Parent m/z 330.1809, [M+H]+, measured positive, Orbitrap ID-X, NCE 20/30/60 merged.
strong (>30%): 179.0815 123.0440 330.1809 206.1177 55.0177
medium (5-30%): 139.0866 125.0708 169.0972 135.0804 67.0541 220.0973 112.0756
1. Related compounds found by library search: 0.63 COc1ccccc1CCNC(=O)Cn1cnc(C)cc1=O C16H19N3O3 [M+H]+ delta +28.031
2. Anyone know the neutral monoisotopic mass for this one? 329.1739
3. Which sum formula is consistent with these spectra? C18H23N3O3
4. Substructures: amide; methoxy; benzene ring; pyrimidine
5. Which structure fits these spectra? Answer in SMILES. COc1cccc(CCNC(=O)Cn2cnc(C(C)C)cc2=O)c1
